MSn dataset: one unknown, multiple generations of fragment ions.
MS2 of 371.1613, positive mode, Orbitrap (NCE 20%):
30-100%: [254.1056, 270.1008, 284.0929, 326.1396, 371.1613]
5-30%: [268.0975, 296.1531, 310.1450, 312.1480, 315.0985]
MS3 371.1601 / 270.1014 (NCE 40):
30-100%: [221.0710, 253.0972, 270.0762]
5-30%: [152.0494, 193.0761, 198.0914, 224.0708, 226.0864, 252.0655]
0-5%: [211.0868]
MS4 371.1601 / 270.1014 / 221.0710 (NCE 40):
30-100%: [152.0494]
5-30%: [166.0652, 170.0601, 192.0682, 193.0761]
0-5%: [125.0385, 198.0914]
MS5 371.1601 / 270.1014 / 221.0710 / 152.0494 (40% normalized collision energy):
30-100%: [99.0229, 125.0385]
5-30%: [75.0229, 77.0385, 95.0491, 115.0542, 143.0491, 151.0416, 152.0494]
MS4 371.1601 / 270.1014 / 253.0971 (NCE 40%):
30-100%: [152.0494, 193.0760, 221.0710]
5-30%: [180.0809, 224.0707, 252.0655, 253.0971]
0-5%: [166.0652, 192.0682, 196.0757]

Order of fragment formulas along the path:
C20H23N2O5+, minus C5H9O2 gives C15H14N2O3+, minus CH5O2 gives C14H9N2O+
C20H23N2O5+, minus C5H9O2 gives C15H14N2O3+, minus HO gives C15H13N2O2+
1. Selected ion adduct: [M+H]+
2. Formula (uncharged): C20H22N2O5
3. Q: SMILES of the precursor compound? COC(=O)c1c(C)nc(C)c(C(=O)OCC(C)C)c1-c1ccccc1N=O
4. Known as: Dehydronitrosonisoldipine
